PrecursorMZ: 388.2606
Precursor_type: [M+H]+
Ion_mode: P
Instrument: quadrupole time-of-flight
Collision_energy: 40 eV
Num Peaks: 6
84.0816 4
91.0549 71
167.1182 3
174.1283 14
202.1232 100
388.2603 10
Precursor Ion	C22H34N3O3+
Formula	C22H33N3O3
Smiles	COCCC(=O)N1CCC(NC(=O)C2CCN(Cc3ccccc3)CC2)CC1
